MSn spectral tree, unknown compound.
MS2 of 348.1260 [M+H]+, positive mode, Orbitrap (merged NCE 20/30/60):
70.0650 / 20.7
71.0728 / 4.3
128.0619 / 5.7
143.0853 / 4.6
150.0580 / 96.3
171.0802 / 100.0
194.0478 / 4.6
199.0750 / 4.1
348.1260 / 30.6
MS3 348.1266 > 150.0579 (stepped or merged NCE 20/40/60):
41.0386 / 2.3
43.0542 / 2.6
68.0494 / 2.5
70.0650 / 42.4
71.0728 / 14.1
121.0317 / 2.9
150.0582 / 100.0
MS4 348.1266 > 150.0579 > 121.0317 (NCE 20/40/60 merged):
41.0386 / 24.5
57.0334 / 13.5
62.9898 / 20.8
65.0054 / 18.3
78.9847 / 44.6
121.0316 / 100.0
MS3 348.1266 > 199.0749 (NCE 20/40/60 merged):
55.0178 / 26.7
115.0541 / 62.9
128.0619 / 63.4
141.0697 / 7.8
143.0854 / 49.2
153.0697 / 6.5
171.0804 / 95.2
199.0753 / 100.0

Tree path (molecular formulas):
C18H22NO4S+ -(C13H10O2)-> C5H12NO2S+ -(CH3N)-> C4H9O2S+
C18H22NO4S+ -(C5H11NO2S)-> C13H11O2+
Best-fit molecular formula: C18H21NO4S. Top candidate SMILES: c1(CC(=O)N2CCC(S(C)(=O)=O)C2)coc2cc3c(cc12)CCC3.
